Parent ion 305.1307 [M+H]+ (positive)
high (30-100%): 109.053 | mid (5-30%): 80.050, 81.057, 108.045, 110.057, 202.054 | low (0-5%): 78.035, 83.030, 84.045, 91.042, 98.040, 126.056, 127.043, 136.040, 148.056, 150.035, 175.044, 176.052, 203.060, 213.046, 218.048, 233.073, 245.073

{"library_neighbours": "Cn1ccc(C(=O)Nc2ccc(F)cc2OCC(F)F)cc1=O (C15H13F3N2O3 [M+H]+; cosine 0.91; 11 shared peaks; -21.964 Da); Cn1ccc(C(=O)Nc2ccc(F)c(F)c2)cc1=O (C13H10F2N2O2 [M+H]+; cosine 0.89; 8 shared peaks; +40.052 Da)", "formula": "C16H17FN2O3", "fragments": "233.073 C12H10FN2O2+, 202.054 C11H7FN2O+, 109.053 C6H7NO+", "rdbe": "9", "smiles": "CC(C)Oc1cc(F)ccc1NC(=O)c1ccn(C)c(=O)c1", "instrument": "Bruker timsTOF Pro 2", "collision_energy": "60 eV", "ccs": "176.8"}
